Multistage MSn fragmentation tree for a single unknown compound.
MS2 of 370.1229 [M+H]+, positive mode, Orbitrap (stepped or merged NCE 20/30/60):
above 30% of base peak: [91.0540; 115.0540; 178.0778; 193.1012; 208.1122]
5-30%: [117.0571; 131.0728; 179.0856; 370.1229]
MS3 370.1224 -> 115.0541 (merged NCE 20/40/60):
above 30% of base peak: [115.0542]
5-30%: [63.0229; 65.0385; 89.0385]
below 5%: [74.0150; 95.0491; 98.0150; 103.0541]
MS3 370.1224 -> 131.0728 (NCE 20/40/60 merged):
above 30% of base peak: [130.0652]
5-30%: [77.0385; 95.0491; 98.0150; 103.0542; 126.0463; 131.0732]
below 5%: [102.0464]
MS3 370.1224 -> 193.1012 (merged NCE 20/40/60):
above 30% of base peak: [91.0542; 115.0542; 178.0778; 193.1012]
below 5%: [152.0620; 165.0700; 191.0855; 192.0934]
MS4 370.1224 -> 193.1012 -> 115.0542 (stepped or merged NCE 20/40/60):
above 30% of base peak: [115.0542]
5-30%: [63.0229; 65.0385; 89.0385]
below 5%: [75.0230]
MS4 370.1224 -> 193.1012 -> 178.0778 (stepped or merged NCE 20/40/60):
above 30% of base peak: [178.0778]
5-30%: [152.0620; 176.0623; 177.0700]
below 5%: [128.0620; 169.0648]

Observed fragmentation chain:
C19H20N3O3S+ -(C10H13N3O3S)-> C9H7+
C19H20N3O3S+ -(C10H11N2O3S)-> C9H9N+
C19H20N3O3S+ -(C4H7N3O3S)-> C15H13+ -(C6H6)-> C9H7+
C19H20N3O3S+ -(C4H7N3O3S)-> C15H13+ -(CH3)-> C14H10+
Question: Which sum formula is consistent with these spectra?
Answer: C19H19N3O3S
Question: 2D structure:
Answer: Cc1onc(N)c1S(=O)(=O)N1Cc2ccccc2C(c2ccccc2)C1
